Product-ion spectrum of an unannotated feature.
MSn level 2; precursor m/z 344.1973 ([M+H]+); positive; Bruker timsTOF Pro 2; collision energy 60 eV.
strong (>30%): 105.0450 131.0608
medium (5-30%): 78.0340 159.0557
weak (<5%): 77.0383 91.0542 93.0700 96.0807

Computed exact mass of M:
343.1896
Which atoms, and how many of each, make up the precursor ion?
C19H26N3O3+
Assign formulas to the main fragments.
159.0557 C9H7N2O+, 131.0608 C8H7N2+, 78.0340 C5H4N+
Propose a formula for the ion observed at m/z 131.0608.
C8H7N2+
Which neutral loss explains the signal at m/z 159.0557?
C10H19NO2
Top-ranked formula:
C19H25N3O3
Ring/double-bond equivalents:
9
Which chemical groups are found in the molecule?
amide; alcohol; pyridine; piperidine; imidazole
Inferred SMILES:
n12ccccc1nc(CC(=O)N1CCC3(CC1)C(O)CC3OCC)c2
What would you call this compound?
1-{1-ethoxy-3-hydroxy-7-azaspiro[3.5]nonan-7-yl}-2-{imidazo[1,2-a]pyridin-2-yl}ethan-1-one
